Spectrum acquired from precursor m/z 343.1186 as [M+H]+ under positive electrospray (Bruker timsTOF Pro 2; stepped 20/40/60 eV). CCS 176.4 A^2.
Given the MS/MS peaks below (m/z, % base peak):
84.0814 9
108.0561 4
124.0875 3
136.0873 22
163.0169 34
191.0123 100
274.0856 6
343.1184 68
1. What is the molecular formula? C15H14F4N4O
2. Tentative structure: O=C(c1cc(C(F)(F)F)ccc1F)N1CCCCC1c1nc[nH]n1
3. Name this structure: 1-[2-fluoro-5-(trifluoromethyl)benzoyl]-2-(1H-1,2,4-triazol-3-yl)piperidine
